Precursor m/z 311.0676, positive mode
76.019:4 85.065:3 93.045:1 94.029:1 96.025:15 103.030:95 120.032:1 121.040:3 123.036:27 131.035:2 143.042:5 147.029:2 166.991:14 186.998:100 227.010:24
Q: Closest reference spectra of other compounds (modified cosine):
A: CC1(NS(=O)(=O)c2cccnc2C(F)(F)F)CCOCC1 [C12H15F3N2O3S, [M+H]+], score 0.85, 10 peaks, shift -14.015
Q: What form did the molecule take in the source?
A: [M+H]+
Q: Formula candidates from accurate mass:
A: C11H13F3N2O3S (+1.4 ppm), C9H10N8O3S (+2.1 ppm), C11H8F2N6O3 (-7.3 ppm), C12H12FN4O3P (-9.0 ppm); 78 CHNOPSFCl formulas within 10 ppm
Q: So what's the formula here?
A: C11H13F3N2O3S
Q: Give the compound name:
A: N-(3-methyloxolan-3-yl)-2-(trifluoromethyl)pyridine-3-sulfonamide
Q: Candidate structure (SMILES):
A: CC1(NS(=O)(=O)c2cccnc2C(F)(F)F)CCOC1
Q: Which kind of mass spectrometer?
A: Bruker timsTOF Pro 2
Q: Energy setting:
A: 40 eV
Q: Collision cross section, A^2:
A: 157.3
